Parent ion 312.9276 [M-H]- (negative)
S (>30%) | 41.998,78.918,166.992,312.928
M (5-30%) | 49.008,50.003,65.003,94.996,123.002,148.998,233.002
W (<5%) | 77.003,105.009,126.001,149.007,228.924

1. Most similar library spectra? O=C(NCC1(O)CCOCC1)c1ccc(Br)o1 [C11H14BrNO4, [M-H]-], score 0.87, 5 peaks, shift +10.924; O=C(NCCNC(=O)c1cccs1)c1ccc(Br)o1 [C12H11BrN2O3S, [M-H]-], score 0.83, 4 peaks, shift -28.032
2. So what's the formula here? C10H7BrN2O3S
3. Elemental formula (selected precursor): C10H6BrN2O3S-
4. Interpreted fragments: 233.002 C10H5N2O3S-; 166.992 C6H3N2O2S-; 148.998 C6HN2O3-; 123.002 C5H3N2S-; 94.996 C5H3S-; 78.918 Br-; 65.003 C4HO-; 41.998 CNO-
5. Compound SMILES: O=C(NNC(=O)c1cccs1)c1ccc(Br)o1
6. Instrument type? Orbitrap ID-X, MSn scans merged into one pseudo-MS2
7. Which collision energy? merged NCE 20/30/40/60
